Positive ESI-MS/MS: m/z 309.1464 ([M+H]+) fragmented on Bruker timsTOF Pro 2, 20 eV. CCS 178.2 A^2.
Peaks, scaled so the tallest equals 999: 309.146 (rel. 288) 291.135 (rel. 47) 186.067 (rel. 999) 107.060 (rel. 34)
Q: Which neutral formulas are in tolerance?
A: C10H21ClF4N4 (+0.1 ppm), C14H25ClO5 (+0.2 ppm), C13H25FN2OS2 (-0.4 ppm), C18H19F3O (+1.1 ppm), C16H16N6O (+1.8 ppm); 36 CHNOPSFCl formulas within 10 ppm
Q: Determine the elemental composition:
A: C16H16N6O
Q: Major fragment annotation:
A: 291.135 C16H15N6+; 186.067 C10H8N3O+; 107.060 C6H7N2+
Q: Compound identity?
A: N-[1-(1H-imidazol-2-yl)cyclopropyl]-5-methyl-1-(pyridin-2-yl)-1H-pyrazole-4-carboxamide
Q: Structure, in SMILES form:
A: C(=O)(NC1(c2ncc[nH]2)CC1)c1cnn(-c2ccccn2)c1C
